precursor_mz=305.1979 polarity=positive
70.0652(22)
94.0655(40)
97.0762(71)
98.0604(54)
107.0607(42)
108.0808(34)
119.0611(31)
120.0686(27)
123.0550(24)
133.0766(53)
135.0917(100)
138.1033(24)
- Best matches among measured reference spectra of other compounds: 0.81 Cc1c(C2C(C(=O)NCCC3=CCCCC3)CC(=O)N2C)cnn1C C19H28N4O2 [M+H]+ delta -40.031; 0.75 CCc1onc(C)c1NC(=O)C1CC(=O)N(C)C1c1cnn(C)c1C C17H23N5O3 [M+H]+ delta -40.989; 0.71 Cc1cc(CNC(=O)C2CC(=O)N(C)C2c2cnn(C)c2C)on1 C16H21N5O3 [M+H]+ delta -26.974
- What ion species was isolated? [M+H]+
- Possible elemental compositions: C16H24N4O2 (+2.3 ppm), C16H32OS2 (+3.8 ppm), C11H25ClN8 (+5.1 ppm); 12 CHNOPSFCl formulas within 10 ppm
- What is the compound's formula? C16H24N4O2
- Any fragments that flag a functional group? 70.0652 = pyrrolinium (proline/pyrrolidine immonium)
- Structure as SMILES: N(CC=C(C)C)C(=O)C1CC(=O)N(C)C1c1cnn(C)c1C
- MS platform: Bruker timsTOF Pro 2
- Energy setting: 60 eV
- Collision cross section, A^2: 185.4
